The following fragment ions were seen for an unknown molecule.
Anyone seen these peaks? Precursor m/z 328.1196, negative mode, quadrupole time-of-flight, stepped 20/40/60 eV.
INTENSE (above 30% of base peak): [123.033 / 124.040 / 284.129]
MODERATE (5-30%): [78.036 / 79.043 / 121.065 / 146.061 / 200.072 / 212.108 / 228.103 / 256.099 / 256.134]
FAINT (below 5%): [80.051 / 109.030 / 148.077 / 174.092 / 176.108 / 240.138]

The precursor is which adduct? [M-H]-. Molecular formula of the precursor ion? C18H18NO5-. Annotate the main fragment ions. 284.129 C17H18NO3-; 256.134 C16H18NO2-; 256.099 C15H14NO3-; 228.103 C14H14NO2-; 124.040 C6H6NO2-; 123.033 C6H5NO2-; 79.043 C5H5N-; 78.036 C5H4N-. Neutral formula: C18H19NO5. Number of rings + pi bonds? 10. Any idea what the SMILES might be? Cc1cc(C(=O)NC2CCOc3c2ccc(C)c3C)oc1C(=O)O.
